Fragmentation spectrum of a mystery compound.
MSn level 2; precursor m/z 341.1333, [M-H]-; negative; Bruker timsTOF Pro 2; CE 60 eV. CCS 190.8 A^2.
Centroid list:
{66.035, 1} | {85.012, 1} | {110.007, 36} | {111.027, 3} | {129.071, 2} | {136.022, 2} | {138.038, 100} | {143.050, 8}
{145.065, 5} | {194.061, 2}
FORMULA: C19H22N2O2S
GROUPS: amide; alcohol; benzene ring; thiazole
SMILES: O=C(NCc1nc2c(s1)CCCC2)C1(O)CCc2ccccc2C1
NAME: 2-hydroxy-N-[(4,5,6,7-tetrahydro-1,3-benzothiazol-2-yl)methyl]-1,2,3,4-tetrahydronaphthalene-2-carboxamide
